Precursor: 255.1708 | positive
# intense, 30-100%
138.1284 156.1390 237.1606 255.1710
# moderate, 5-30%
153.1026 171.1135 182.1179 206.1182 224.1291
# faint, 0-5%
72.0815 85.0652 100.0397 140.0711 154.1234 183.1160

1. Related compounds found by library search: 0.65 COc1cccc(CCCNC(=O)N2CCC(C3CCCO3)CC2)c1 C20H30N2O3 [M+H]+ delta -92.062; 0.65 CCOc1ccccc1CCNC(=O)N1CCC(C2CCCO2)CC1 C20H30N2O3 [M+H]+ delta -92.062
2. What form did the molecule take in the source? [M+H]+
3. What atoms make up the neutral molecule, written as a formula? C13H22N2O3
4. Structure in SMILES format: CNC(=O)CC(=O)N1CC(C)(C)OC2CCCC21
5. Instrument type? Bruker timsTOF Pro 2
6. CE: 20 eV
7. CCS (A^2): 158.4
